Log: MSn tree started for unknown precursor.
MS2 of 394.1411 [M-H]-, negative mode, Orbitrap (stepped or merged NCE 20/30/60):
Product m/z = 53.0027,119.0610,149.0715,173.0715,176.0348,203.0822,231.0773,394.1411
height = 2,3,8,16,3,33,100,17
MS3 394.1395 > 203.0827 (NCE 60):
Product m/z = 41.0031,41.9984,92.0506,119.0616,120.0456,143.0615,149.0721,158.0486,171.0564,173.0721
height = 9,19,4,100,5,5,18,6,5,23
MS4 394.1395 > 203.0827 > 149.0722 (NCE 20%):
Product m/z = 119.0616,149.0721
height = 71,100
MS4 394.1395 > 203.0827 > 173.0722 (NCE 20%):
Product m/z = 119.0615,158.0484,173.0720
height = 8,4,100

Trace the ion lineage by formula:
C21H20N3O5- -(C10H9NO3)-> C11H11N2O2- -(C3H2O)-> C8H9N2O-
C21H20N3O5- -(C10H9NO3)-> C11H11N2O2- -(CH2O)-> C10H9N2O-
Q: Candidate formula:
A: C21H21N3O5
Q: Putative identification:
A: 1-(2,3-dihydro-1,4-benzodioxin-6-yl)-5-oxo-N-{5H,7H,8H-pyrano[4,3-b]pyridin-3-yl}pyrrolidine-3-carboxamide
Q: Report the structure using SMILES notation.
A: O=C(Nc1cnc2c(c1)COCC2)C1CC(=O)N(c2ccc3c(c2)OCCO3)C1
